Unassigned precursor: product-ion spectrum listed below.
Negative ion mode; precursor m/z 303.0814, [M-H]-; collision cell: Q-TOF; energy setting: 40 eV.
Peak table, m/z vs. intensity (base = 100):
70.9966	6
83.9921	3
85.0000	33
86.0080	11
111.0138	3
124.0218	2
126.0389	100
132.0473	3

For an [M-H]- ion, the uncharged species has mass 303.0814 + 1.0073 = 304.0887 Da.
Candidates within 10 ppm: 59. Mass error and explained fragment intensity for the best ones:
C8H16N8OS2 -0.6 ppm, 100%
C9H15F3N2O6 +1.5 ppm, 100%
C15H16N2O3S +1.7 ppm, 100%
C10H11F3N6O2 -2.9 ppm, 100%
Coverage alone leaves C15H16N2O3S and C8H16N8OS2 tied. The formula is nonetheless C15H16N2O3S (+1.7 ppm, RDBE 9).
Formulas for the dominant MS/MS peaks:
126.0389 C6H8NS-, loss of C9H7NO3
86.0080 C3H4NS-, loss of C12H11NO3
85.0000 C3H3NS-, loss of C12H12NO3
Candidate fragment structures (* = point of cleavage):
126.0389 *Cc1csc(CC)n1
86.0080 *c1csc(*)n1
85.0000 *c1csc(*)n1
So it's C(C(=O)Nc1ccc(C)c(C(=O)O)c1)c1csc(CC)n1, which fits C15H16N2O3S.
